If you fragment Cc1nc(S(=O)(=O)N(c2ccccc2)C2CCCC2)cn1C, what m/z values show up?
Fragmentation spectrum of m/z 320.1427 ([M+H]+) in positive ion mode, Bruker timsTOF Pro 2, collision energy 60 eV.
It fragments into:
{"mass_to_charge": [77.0397, 91.0553, 93.0585, 95.0614, 97.0771, 104.0503, 105.0708, 106.0679, 115.0553, 117.0582, 118.0659, 130.0659, 131.0731, 132.0814],
 "h": [27, 35, 265, 29, 42, 26, 79, 26, 126, 407, 245, 97, 50, 999],
 "ion": ["C6H5+", "", "C6H7N+", "C5H7N2+", "C5H9N2+", "C7H6N+", "", "C4H12NS+", "C9H7+", "C8H7N+", "C8H8N+", "C9H8N+", "C9H9N+", "C9H10N+"]}
Collision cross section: 176.1
